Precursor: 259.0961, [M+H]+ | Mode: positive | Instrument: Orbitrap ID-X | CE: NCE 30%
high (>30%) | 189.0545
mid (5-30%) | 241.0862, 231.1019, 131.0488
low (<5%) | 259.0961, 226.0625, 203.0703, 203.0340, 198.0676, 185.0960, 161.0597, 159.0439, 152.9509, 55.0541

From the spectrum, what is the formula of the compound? C15H14O4
Give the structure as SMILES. C=C(C)C(=O)Cc1c(OC)ccc2ccc(=O)oc12
Best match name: Murrayone
